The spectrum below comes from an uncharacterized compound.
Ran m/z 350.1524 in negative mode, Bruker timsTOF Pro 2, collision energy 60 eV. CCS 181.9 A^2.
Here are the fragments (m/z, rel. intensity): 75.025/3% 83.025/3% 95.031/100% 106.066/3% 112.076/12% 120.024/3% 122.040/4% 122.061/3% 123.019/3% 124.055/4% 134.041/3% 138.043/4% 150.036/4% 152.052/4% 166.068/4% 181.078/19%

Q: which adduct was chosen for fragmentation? [M-H]-
Neutral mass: 351.1594
Determine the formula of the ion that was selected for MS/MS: C17H21FN3O4-
Annotate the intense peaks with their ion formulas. 181.078 C9H10FN2O-; 138.043 C6H6N2O2-; 124.055 C7H7FN-; 112.076 C6H10NO-; 95.031 C6H4F-
Peak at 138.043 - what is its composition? C6H6N2O2-
Name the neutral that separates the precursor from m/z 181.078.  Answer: C8H11NO3
What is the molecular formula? C17H22FN3O4
Double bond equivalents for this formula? 8
Which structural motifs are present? carboxylic acid; amide; tertiary amine; benzene ring; piperidine; aryl fluoride
What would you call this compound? (2S,5S)-1-({[(4-fluorophenyl)methyl]carbamoyl}methyl)-5-(methylcarbamoyl)piperidine-2-carboxylic acid
Putative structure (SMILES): CNC(=O)C1CCC(C(=O)O)N(CC(=O)NCc2ccc(F)cc2)C1
